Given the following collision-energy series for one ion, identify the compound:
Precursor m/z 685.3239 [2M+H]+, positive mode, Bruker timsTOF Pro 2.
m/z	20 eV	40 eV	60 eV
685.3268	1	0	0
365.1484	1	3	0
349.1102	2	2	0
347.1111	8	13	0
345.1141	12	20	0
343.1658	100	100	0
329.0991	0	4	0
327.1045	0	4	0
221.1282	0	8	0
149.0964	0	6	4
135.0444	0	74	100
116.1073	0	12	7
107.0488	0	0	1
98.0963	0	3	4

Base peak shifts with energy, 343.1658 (C19H23N2O4+) first, then 135.0444 (C8H7O2+) at the top of the ramp.
Which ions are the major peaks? 343.1658 C19H23N2O4+, 135.0444 C8H7O2+. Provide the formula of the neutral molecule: C19H22N2O4. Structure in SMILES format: c1ccc(CNC(=O)NCc2ccc3c(c2)OCO3)cc1OC(C)C.
